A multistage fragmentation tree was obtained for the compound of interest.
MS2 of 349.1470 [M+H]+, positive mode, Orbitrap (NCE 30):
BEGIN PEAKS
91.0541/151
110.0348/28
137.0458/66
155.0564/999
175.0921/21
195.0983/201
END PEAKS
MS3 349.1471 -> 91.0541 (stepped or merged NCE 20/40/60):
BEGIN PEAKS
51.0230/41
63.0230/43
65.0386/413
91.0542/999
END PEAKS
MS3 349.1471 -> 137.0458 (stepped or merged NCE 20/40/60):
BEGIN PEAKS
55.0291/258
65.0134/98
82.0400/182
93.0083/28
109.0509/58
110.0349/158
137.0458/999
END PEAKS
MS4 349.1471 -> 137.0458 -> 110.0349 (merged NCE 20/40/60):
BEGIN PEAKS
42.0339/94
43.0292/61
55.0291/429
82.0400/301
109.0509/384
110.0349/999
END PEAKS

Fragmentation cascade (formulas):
C17H19F2N4O2+ -(C10H12F2N4O2)-> C7H7+
C17H19F2N4O2+ -(C12H14F2O)-> C5H5N4O+ -(CHN)-> C4H4N3O+
1. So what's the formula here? C17H18F2N4O2
2. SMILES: O=C(NO)c1cnc(NC2(c3ccccc3)CCC(F)(F)CC2)nc1
